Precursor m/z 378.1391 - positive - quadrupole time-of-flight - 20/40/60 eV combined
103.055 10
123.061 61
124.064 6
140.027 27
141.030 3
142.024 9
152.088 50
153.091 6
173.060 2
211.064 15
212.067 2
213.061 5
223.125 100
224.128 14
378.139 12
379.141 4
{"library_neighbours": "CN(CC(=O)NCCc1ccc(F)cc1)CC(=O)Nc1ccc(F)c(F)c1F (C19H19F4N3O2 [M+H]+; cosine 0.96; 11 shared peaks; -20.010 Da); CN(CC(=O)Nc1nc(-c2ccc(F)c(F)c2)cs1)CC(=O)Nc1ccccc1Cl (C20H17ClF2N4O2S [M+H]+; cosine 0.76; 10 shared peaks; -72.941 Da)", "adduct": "[M+H]+", "candidate_formulas": "C17H17F6N3 (-2.2 ppm), C13H23ClF3N3O4 (-2.9 ppm), C19H21ClFN3O2 (+3.2 ppm); 101 CHNOPSFCl formulas within 10 ppm", "formula": "C19H21ClFN3O2", "fragments": "152.088 C9H11FN+; 123.061 C8H8F+; 103.055 C8H7+", "groups": "amide, tertiary amine, benzene ring, aryl fluoride, aryl chloride", "smiles": "CN(CC(=O)NCCc1ccc(F)cc1)CC(=O)Nc1ccc(Cl)cc1", "name": "2-({[(4-chlorophenyl)carbamoyl]methyl}(methyl)amino)-N-[2-(4-fluorophenyl)ethyl]acetamide"}
